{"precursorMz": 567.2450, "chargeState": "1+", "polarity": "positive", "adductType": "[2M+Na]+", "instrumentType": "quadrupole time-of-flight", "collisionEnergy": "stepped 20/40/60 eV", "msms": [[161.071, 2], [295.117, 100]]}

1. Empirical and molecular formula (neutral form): C14H16N4O2
2. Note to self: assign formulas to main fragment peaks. 295.117 C14H16N4NaO2+
3. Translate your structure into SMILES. CC(C)c1nc(Cn2c(=O)n(C)c3ccccc32)no1
4. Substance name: 1-methyl-3-{[5-(propan-2-yl)-1,2,4-oxadiazol-3-yl]methyl}-2,3-dihydro-1H-1,3-benzodiazol-2-one
